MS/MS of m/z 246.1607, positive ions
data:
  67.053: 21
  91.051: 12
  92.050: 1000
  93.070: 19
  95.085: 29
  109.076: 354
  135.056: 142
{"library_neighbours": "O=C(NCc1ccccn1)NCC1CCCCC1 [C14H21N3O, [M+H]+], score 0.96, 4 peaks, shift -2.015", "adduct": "[M+H-H2O]+", "candidate_formulas": "C11H22FN3O3 (-2.0 ppm), C14H21N3O2 (+2.3 ppm), C12H26NO3P (-4.0 ppm), C7H18FN9O (+8.2 ppm); 7 CHNOPSFCl formulas within 10 ppm", "formula": "C14H21N3O2", "fragments": "135.056 C7H7N2O+, 109.076 C6H9N2+, 92.050 C6H6N+", "groups": "alcohol, urea, pyridine", "smiles": "O=C(NCc1ccccn1)NCC1(O)CCCCC1", "name": "3-[(1-hydroxycyclohexyl)methyl]-1-[(pyridin-2-yl)methyl]urea", "instrument": "Bruker timsTOF Pro 2", "collision_energy": "40 eV", "ccs": "156.5"}
